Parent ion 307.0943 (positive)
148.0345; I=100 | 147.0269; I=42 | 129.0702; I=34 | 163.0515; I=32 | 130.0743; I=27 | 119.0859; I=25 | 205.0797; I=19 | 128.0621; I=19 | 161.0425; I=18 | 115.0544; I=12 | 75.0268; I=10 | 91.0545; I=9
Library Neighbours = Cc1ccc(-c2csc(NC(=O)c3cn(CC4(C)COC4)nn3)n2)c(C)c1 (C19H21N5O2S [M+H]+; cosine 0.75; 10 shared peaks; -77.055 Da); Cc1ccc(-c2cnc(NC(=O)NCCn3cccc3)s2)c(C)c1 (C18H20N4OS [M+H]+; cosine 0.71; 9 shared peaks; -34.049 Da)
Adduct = [M+H]+
Formula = C15H18N2OS2
Smiles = CSCCC(=O)Nc1nc(-c2ccc(C)cc2)c(C)s1
Instrument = Bruker timsTOF Pro 2
Collision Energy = 60 eV
Ccs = 174.7
